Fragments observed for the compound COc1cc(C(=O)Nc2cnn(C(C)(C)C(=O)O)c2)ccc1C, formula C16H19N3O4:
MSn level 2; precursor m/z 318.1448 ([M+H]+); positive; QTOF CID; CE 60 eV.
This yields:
MEDIUM, 5 to 30%: 77.0395 [C6H5+] 105.0341 [C7H5O+] 106.0418 [C5H4N3+] 121.0655 [C8H9O+]. STRONG, over 30%: 91.0550 [C7H7+] 149.0601 [C9H9O2+].
